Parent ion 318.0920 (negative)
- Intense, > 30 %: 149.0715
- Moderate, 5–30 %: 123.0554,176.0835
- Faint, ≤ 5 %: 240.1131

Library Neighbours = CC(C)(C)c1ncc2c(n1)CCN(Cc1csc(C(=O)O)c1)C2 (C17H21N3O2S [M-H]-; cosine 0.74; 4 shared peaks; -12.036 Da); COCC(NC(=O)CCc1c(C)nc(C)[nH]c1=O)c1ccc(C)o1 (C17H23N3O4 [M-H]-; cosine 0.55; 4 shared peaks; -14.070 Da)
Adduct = [M-H]-
Candidate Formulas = C15H17N3O3S (+0.7 ppm), C10H20F2NO6P (-1.1 ppm), C23H13NO (-1.4 ppm), C15H15ClFN5 (-2.3 ppm), C11H16F2N5O2P (-5.3 ppm); 60 CHNOPSFCl formulas within 10 ppm
Formula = C15H17N3O3S
Fragments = 176.0835 C9H10N3O-; 149.0715 C8H9N2O-; 123.0554 C6H7N2O-
Smiles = COCc1ncc2c(n1)CCN(Cc1ccsc1C(=O)O)C2
Instrument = Bruker timsTOF Pro 2
Collision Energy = 40 eV
Ccs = 181.2
